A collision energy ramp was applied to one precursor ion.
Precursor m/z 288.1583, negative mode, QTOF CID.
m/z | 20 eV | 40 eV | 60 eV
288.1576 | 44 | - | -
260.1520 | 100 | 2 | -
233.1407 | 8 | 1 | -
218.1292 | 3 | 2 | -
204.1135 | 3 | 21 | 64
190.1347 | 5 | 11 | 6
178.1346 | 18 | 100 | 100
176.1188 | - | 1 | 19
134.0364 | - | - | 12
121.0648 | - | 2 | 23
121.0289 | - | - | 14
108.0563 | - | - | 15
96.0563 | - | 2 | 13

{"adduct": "[M-H]-", "fragments": "204.1135 C11H14N3O-, 190.1347 C11H16N3-, 178.1346 C10H16N3-, 176.1188 C10H14N3-, 134.0364 C6H4N3O-, 108.0563 C5H6N3-, 96.0563 C4H6N3-", "formula": "C13H19N7O", "smiles": "C1CCCCCC1c1cc(NC(=O)Cn2cnnn2)n[nH]1", "name": "N-(5-cycloheptyl-1H-pyrazol-3-yl)-2-(1H-1,2,3,4-tetrazol-1-yl)acetamide"}
